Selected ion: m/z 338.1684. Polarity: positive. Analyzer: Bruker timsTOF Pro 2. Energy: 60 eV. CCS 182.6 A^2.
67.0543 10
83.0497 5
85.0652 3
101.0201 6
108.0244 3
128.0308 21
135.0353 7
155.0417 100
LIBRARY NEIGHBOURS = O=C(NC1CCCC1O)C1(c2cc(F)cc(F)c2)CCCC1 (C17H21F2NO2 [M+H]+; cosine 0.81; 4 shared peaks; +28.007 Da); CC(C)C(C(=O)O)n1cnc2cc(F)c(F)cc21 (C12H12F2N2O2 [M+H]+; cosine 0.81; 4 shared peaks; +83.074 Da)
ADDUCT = [M+H]+
FORMULA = C17H21F2N3O2
FRAGMENTS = 155.0417 C7H5F2N2+; 135.0353 C7H4FN2+; 85.0652 C5H9O+; 83.0497 C5H7O+; 67.0543 C5H7+
RDBE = 8
SMILES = C1CC(NC(=O)C(C(C)C)n2cnc3cc(F)c(F)cc32)CCO1
